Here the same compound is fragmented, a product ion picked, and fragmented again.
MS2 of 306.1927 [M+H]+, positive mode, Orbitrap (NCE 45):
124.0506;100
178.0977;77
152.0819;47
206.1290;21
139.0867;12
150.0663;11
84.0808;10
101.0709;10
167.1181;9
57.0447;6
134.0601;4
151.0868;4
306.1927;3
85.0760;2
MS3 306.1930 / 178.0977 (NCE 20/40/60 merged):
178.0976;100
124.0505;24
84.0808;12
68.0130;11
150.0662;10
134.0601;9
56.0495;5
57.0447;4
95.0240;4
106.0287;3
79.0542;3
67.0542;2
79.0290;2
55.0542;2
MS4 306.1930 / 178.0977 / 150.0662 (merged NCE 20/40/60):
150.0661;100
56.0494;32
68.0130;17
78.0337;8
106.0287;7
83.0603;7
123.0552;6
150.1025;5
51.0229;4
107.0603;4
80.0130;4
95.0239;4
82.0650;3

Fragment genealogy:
C15H24N5O2+, minus C6H12N2O gives C9H12N3O+, minus C2H4 gives C7H8N3O+
formula: C15H23N5O2
smiles: CCOc1cc(N2CCC(N3CCCNC3=O)CC2)ncn1
